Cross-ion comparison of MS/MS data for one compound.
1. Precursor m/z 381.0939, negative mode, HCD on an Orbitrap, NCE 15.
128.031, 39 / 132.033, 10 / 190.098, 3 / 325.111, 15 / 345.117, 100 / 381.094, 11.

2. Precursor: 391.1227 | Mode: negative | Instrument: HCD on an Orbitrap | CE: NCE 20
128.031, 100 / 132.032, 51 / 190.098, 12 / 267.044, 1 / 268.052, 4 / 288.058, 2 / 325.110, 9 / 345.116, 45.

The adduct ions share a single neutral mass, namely 346.1245 from 381.0939 as [M+Cl]-, 346.1245 from 391.1227 as [M+HCOO]-.
Top-ranked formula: C17H16F2N4O2. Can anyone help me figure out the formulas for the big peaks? from the [M+HCOO]- precursor, 345.116 C17H15F2N4O2-, 325.110 C17H14FN4O2-. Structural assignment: CN(C)Cc1noc2ccc(NC(=O)Nc3c(F)cccc3F)cc12.
